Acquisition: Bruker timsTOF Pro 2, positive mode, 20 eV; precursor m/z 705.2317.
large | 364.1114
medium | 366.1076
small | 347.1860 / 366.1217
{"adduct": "[2M+Na]+", "formula": "C15H20FN3O3S", "precursor_ion": "C30H40F2N6NaO6S2+"}
